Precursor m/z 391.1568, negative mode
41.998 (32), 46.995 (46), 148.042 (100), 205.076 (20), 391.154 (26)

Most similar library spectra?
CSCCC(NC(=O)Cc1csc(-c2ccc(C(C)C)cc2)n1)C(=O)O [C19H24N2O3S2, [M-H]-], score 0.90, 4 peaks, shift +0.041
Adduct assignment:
[M-H]-
exact_mass_neutral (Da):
392.1637
Formulas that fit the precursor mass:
C25H20N4O (+0.9 ppm), C19H30F2O2S2 (-3.7 ppm), C18H17FN10 (+4.9 ppm); 62 CHNOPSFCl formulas within 5 ppm
Based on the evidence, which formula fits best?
C25H20N4O
Label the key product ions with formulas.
41.998 CNO-
Identify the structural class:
Quinoline carboxamides
Structure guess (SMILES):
O=C(NCCc1c[nH]c2ccccc12)c1cc(-c2ccncc2)nc2ccccc12
Instrument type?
Orbitrap ID-X
Energy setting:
merged NCE 20/30/60
